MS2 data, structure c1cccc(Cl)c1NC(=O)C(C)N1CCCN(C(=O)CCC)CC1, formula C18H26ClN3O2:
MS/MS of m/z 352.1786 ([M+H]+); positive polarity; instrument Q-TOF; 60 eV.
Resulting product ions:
mz,intensity,formula
84.0808,100,C5H10N+
140.1077,67,C8H14NO+
127.1235,28,C7H15N2+
70.0654,18,C4H8N+
72.0810,11,C4H10N+
154.1231,6,C9H16NO+
Ion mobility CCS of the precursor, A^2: 187.2
